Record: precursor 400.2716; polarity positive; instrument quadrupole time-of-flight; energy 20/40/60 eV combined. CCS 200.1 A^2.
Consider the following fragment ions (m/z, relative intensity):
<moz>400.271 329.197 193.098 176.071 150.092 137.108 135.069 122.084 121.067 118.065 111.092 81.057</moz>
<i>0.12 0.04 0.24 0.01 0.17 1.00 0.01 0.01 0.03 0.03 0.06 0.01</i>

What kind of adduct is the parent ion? [M+H]+. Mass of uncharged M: 399.2634. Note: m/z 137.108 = C8H13N2+. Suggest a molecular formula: C22H33N5O2. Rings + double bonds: 9. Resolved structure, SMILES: COc1ccc(C(CNC(=O)NC(C)c2c(C)nn(C)c2C)N2CCCC2)cc1. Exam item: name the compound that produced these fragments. 1-[2-(4-methoxyphenyl)-2-(pyrrolidin-1-yl)ethyl]-3-[1-(1,3,5-trimethyl-1H-pyrazol-4-yl)ethyl]urea.
